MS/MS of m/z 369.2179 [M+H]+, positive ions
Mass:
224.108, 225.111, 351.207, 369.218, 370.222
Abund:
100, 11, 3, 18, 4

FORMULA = C22H28N2O3
SMILES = Cc1cccc(Nc2ccccc2C(=O)NCC2(CO)CCOCC2)c1C
NAME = 2-[(2,3-dimethylphenyl)amino]-N-{[4-(hydroxymethyl)oxan-4-yl]methyl}benzamide
INSTRUMENT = Bruker timsTOF Pro 2
COLLISION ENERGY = 20 eV
CCS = 195.5
